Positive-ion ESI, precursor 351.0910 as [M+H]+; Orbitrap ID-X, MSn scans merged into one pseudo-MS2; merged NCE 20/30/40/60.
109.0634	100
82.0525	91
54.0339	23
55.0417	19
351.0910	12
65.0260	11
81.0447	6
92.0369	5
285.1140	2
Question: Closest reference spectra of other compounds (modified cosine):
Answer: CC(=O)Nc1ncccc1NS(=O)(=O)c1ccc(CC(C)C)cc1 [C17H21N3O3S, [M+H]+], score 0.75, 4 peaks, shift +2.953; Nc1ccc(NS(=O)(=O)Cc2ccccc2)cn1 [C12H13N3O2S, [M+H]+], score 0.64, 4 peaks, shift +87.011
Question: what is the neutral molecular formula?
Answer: C18H14N4O2S
Question: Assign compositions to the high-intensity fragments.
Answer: 109.0634 C5H7N3+; 92.0369 C5H4N2+
Question: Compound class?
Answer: Benzene and substituted derivatives / Biphenyls and derivatives
Question: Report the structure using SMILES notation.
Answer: N#Cc1ccc(-c2ccc(S(=O)(=O)Nc3cccc(N)n3)cc2)cc1
